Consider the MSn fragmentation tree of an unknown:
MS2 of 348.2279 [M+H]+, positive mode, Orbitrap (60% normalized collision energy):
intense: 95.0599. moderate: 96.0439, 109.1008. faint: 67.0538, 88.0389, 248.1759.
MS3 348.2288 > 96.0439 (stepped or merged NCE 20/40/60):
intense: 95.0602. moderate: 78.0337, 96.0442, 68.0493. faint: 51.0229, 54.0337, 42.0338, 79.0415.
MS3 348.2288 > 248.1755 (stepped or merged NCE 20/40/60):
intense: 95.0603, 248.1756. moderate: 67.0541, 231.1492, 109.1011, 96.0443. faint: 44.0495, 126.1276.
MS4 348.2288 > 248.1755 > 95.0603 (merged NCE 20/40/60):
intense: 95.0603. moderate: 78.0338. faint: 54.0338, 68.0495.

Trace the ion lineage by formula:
C19H30N3O3+ -(C14H24N2O2)-> C5H6NO+
C19H30N3O3+ -(C5H8O2)-> C14H22N3O+ -(C9H15NO)-> C5H7N2+
1. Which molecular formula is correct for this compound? C19H29N3O3
2. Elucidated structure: CC(NC(=O)OC(C)(C)C)C1CCC(C(=O)Nc2ccncc2)CC1
